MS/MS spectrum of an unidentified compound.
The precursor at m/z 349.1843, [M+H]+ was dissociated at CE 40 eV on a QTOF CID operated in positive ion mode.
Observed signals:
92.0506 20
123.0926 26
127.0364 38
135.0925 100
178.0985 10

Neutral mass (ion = [M+H]+): 349.1843 - 1.0073 = 348.1770 Da.
Of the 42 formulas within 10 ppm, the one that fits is C18H22F2N4O (+2.5 ppm, RDBE 9).
Explained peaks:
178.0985 C9H12N3O+, loss of C9H11F2N
127.0364 C7H5F2+, loss of C11H18N4O
Annotation: CCN(Cc1c(F)cccc1F)C(=O)NCc1cccnc1N(C)C, C18H22F2N4O
